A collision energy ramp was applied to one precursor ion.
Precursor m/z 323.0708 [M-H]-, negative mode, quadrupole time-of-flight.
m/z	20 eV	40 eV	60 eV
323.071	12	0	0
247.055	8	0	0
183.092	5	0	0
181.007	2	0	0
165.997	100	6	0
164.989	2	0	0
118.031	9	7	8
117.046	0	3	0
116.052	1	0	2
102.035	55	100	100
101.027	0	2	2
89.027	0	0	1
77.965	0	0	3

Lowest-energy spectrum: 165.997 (C7H4NO2S-) on top. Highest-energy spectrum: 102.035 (C7H4N-) on top.
Fragments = 165.997 C7H4NO2S-, 102.035 C7H4N-
Formula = C14H16N2O5S
Smiles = COCC1(C(=O)O)CCCN1S(=O)(=O)c1ccccc1C#N
